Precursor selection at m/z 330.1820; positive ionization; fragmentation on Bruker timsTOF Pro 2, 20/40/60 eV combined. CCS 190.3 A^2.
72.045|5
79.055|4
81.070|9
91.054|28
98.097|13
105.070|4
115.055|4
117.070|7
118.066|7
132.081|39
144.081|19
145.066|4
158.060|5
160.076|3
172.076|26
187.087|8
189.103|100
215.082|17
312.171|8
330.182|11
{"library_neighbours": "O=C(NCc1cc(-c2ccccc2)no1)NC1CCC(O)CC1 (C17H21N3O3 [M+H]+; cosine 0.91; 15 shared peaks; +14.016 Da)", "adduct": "[M+H]+", "formula": "C18H23N3O3", "precursor_ion": "C18H24N3O3+", "fragments": "189.103 C11H13N2O+, 172.076 C11H10NO+, 144.081 C10H10N+, 132.081 C9H10N+, 91.054 C7H7+", "smiles": "Cc1ccc(-c2cc(CNC(=O)NC3CCC(O)CC3)on2)cc1", "name": "1-(4-hydroxycyclohexyl)-3-{[3-(4-methylphenyl)-1,2-oxazol-5-yl]methyl}urea"}
